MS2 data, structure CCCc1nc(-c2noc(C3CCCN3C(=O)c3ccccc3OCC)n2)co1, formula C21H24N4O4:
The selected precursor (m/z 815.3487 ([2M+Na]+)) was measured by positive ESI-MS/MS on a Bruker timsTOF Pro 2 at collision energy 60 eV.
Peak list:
419.1693;100, 149.0600;22, 240.1003;4, 121.0649;3, 218.1192;2
Ion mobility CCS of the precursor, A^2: 266.0
